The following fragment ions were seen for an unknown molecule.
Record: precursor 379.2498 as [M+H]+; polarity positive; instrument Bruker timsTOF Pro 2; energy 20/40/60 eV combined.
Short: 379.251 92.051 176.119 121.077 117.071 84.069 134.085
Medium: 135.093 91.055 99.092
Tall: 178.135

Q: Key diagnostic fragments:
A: 91.055 = benzyl/tropylium
Q: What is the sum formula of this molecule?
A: C23H30N4O
Q: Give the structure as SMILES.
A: c1ccnc(CN2CCN(C(=O)NC(CC3CCC3)c3ccccc3)CC2)c1
